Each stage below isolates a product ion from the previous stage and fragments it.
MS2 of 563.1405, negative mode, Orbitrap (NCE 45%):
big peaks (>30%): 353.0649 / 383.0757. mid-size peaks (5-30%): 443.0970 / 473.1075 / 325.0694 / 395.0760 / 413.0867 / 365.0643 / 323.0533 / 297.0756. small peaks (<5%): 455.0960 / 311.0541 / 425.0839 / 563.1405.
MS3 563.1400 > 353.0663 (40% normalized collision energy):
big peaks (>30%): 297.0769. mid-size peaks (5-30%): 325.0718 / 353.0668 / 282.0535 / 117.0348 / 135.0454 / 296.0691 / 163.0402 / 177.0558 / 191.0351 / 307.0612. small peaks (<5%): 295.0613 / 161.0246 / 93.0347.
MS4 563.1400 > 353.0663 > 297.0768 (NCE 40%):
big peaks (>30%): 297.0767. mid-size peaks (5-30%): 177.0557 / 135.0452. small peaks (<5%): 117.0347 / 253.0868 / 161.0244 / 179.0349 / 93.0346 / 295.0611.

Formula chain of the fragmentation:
C26H27O14- -(C7H14O7)-> C19H13O7- -(C2O2)-> C17H13O5-
Adduct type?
[M-H]-
Neutral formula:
C26H28O14
Biosynthetic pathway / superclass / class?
Shikimates and Phenylpropanoids; Flavonoids; Flavones
Molecular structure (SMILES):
O=c1cc(-c2ccc(O)cc2)oc2c(C3OCC(O)C(O)C3O)c(O)c(C3OC(CO)C(O)C(O)C3O)c(O)c12
Annotated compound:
Schaftoside
